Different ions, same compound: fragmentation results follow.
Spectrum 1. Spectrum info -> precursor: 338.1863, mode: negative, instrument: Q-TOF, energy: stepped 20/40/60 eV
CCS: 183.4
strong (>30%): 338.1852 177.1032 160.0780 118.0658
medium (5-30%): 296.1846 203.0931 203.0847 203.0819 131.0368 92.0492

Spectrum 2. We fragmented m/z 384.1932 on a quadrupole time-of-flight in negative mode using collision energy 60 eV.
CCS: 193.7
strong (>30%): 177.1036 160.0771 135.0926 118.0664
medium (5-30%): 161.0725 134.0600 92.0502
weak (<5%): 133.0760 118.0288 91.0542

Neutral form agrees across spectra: 339.1936 from 338.1863 as [M-H]-; 339.1950 from 384.1932 as [M+HCOO]-.
formula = C20H25N3O2
fragments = from the [M+HCOO]- precursor, 177.1036 C10H13N2O-; 160.0771 C10H10NO-; 135.0926 C8H11N2-; 118.0664 C8H8N-; 92.0502 C6H6N-
smiles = Cc1ccccc1C(C)NC(=O)NC(C)c1cccc(NC(C)=O)c1
